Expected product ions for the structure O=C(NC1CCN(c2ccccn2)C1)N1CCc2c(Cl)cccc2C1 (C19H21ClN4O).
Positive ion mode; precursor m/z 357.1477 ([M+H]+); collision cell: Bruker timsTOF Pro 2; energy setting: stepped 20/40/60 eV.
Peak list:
Strong (> 30 %)	190.098 [C10H12N3O+]
Medium (5–30 %)	147.092 [C9H11N2+], 357.148 [C19H22ClN4O+], 176.027 [C10H7ClN+]
Weak (≤ 5 %)	132.069 [C8H8N2+], 194.037 [C10H9ClNO+], 145.077 [C9H9N2+], 151.032 [C9H8Cl+], 116.063 [C9H8+], 159.069, 115.055 [C9H7+], 78.035 [C5H4N+]
